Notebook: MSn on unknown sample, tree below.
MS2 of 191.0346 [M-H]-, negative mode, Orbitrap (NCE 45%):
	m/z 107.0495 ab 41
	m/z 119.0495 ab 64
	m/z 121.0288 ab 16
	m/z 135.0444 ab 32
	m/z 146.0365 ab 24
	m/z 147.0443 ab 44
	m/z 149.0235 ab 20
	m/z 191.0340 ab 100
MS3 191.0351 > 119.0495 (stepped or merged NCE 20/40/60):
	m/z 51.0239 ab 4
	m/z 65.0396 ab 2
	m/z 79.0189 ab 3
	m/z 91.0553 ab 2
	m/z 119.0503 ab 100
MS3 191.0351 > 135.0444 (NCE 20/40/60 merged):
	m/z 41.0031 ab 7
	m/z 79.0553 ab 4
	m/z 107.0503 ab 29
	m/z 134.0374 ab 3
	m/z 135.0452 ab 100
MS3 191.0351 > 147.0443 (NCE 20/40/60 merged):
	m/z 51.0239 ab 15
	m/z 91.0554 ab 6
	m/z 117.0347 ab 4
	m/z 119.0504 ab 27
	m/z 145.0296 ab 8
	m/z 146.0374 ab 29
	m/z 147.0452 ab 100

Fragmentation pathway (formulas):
C10H7O4- -(C2O3)-> C8H7O-
C10H7O4- -(C2O2)-> C8H7O2-
C10H7O4- -(CO2)-> C9H7O2-
Neutral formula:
C10H8O4
Give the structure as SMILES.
Cc1cc(=O)oc2c(O)c(O)ccc12
Compound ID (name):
4-Methyldaphnetin
